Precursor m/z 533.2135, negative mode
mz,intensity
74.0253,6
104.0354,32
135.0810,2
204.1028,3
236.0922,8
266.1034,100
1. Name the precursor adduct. [2M-H]-
2. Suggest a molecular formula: C13H17NO5
3. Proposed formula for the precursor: C26H33N2O10-
4. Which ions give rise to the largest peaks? 266.1034 C13H16NO5-, 236.0922 C12H14NO4-, 104.0354 C3H6NO3-, 74.0253 C2H4NO2-
5. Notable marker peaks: 74.0253 = glycinate
6. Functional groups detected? carboxylic acid, amide, alcohol, methoxy, benzene ring
7. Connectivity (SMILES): COc1cc(CC(=O)NC(CO)C(=O)O)ccc1C
8. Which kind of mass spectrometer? Bruker timsTOF Pro 2
9. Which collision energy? stepped 20/40/60 eV
10. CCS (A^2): 223.2
